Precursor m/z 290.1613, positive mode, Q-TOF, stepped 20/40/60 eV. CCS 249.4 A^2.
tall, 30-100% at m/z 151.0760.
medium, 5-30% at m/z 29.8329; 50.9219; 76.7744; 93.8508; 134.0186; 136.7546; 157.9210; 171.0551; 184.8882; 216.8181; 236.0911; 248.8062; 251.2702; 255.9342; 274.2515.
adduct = [M+H]+
candidate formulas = C14H19N5O2 (+0.5 ppm), C9H20ClN9 (+3.5 ppm), C14H24FNO2S (+9.8 ppm); 13 CHNOPSFCl formulas within 10 ppm
formula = C14H19N5O2
fragments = 151.0760 C9H11O2+
groups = methoxy; benzene ring
smiles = COc1ccc(OC)c(Cn2nnnc2N(C)C2CC2)c1
